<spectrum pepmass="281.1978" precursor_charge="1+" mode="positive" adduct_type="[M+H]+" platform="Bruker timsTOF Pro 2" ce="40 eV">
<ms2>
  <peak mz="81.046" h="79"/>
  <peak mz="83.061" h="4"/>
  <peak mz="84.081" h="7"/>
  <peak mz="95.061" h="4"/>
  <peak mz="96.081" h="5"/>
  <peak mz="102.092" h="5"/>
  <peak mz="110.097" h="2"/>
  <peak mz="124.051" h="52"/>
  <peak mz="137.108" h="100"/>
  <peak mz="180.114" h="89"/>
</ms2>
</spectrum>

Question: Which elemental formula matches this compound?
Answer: C14H24N4O2
Question: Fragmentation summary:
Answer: 180.114 C9H14N3O+, 137.108 C8H13N2+, 124.051 C5H6N3O+, 84.081 C5H10N+, 81.046 C4H5N2+
Question: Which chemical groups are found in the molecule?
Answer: alcohol; urea; piperidine; imidazole
Question: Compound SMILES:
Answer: CC(C)Cn1ccnc1CNC(=O)N1CCCC(O)C1
